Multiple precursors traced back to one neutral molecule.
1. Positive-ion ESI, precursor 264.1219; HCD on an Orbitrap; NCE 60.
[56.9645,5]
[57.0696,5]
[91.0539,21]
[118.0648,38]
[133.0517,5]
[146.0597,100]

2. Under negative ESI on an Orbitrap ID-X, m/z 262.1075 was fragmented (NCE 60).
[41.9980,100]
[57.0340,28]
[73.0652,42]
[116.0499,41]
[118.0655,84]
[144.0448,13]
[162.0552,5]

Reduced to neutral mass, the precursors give 263.1146 from 264.1219 as [M+H]+, 263.1148 from 262.1075 as [M-H]-.
What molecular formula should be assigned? C14H17NO4. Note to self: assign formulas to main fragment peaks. from the [M-H]- precursor, 118.0655 C8H8N-, 116.0499 C8H6N-, 73.0652 C4H9O-, 57.0340 C3H5O-, 41.9980 CNO-. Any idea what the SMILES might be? CC(C)(C)OC(=O)N1CCc2cccc(C(=O)O)c21.
